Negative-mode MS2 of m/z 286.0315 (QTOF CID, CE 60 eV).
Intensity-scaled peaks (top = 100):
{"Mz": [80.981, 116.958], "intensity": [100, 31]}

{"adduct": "[M-H]-", "candidate_formulas": "C12H12Cl2FN3 (-1.6 ppm), C12H14ClNO3S (+1.7 ppm), C9H12ClF2NO5 (+5.5 ppm), C7H8F3N3O6 (+7.9 ppm); 44 CHNOPSFCl formulas within 10 ppm", "formula": "C12H14ClNO3S", "precursor_ion": "C12H13ClNO3S-", "smiles": "CC1CCC(C(=O)O)CN1C(=O)c1ccc(Cl)s1"}
